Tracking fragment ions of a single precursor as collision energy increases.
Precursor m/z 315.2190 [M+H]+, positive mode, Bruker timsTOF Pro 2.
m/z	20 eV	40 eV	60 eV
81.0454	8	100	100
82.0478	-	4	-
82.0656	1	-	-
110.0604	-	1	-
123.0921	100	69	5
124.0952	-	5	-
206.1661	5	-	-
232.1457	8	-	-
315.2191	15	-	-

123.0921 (C7H11N2+) rules the low-energy spectrum, and 81.0454 (C4H5N2+) rules the high-energy one.
1. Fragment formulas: 123.0921 C7H11N2+; 81.0454 C4H5N2+
2. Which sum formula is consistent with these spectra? C18H26N4O
3. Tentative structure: Cc1cccc(OC2CCN(Cc3cnn(C(C)C)c3)CC2)n1
